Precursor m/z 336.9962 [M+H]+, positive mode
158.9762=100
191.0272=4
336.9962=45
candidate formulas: C15H10Cl2N2OS (-0.5 ppm), C10H6F6O4S (-0.5 ppm), C10H13Cl2F2O4P (-2.2 ppm), C13H8F4O2S2 (-3.8 ppm); 56 CHNOPSFCl formulas within 5 ppm
formula: C15H10Cl2N2OS
fragments: 191.0272 C9H7N2OS+, 158.9762 C7H5Cl2+
groups: benzene ring, thiophene, aryl chloride
smiles: O=c1ccc(-c2cccs2)nn1Cc1ccc(Cl)c(Cl)c1
instrument: Orbitrap ID-X
collision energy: NCE 20
